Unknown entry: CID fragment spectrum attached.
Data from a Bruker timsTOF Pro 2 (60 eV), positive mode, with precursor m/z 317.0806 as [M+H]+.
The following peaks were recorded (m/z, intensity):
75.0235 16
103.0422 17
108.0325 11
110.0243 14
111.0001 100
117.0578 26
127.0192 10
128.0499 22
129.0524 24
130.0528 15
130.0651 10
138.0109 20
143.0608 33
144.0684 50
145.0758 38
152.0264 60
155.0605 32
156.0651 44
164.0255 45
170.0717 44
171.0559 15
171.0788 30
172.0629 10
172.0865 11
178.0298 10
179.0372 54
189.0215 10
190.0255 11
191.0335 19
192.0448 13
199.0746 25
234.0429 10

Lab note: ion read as [M+H]+, so M = 317.0806 - 1.0073 = 316.0733 Da.
Taking C15H13ClN4O2 from the 76 candidates at 10 ppm (+2.0 ppm error, RDBE 11).
Fragment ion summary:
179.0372 C9H8ClN2+, loss of C6H6N2O2
170.0717 C10H8N3+, loss of C5H6ClNO2
155.0605 C10H7N2+, loss of C5H7ClN2O2
143.0608 C9H7N2+, loss of C6H7ClN2O2
111.0001 C6H4Cl+, loss of C9H10N4O2
Which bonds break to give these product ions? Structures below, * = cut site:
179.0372 *c1cnn(-c2cccc(Cl)c2)c1*
170.0717 *Nc1cnn(-c2cccc(*)c2)c1C
155.0605 *c1cccc(-n2ncc(*)c2C)c1
111.0001 *c1cccc(Cl)c1
The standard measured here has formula C15H13ClN4O2 and structure Cc1cc(C(=O)Nc2cnn(-c3cccc(Cl)c3)c2C)no1.
